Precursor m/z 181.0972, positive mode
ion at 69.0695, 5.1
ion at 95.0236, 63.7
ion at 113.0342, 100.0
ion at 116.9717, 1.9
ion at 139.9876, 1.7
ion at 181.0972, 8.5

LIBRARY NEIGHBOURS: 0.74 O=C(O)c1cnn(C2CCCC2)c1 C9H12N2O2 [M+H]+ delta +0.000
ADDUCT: [M+H]+
FORMULA: C9H12N2O2
FRAGMENTS: 113.0342 C4H5N2O2+; 95.0236 C4H3N2O+; 69.0695 C5H9+
GROUPS: carboxylic acid; pyrazole
SMILES: O=C(O)c1ccnn1C1CCCC1
INSTRUMENT: Orbitrap ID-X
COLLISION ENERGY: NCE 15%
